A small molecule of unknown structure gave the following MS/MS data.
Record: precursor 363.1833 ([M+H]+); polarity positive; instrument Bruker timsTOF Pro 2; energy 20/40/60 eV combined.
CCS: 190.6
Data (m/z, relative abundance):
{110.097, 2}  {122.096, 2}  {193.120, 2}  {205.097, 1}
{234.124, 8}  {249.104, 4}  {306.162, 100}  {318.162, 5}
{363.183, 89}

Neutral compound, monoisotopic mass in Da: 362.1754. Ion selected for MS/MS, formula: C18H24FN4O3+. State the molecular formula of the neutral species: C18H23FN4O3. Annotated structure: O=C1NCCC1N1CCC(c2ncc(C(=O)N3CCC=C(F)C3)o2)CC1.
